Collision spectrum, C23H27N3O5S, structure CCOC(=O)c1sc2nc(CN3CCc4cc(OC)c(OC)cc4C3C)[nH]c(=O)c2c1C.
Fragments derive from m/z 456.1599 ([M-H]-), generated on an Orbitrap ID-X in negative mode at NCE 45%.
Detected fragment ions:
- S above 30% of base peak: 251.050 [C11H11N2O3S-]
- M 5-30%: 178.020 [C8H6N2OS-]	179.028 [C8H7N2OS-]	190.087 [C11H12NO2-]	250.042	426.116
- W below 5%: 175.063 [C10H9NO2-]	223.018 [C9H7N2O3S-]	282.032	456.162
